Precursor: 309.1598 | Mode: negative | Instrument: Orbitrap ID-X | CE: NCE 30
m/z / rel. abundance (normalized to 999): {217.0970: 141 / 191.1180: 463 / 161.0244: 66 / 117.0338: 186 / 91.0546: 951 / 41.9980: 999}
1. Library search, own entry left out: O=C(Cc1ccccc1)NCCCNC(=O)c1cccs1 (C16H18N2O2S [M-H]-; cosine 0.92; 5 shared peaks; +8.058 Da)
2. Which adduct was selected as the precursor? [M-H]-
3. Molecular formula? C19H22N2O2
4. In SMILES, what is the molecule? O=C(Cc1ccccc1)NCCCNC(=O)Cc1ccccc1
